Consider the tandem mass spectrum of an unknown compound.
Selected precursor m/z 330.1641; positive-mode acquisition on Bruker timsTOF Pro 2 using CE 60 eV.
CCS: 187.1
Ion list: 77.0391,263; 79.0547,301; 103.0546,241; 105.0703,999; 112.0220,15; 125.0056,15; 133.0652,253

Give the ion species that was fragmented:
[M+H]+
Determine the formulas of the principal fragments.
133.0652 C9H9O+, 105.0703 C8H9+, 103.0546 C8H7+, 79.0547 C6H7+, 77.0391 C6H5+
Predicted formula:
C18H23N3OS
DBE:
9
List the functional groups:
amide, tertiary amine, benzene ring, piperazine, thiazole
Enter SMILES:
Cc1cc(C)cc(C(=O)N2CCN(CCc3cscn3)CC2)c1
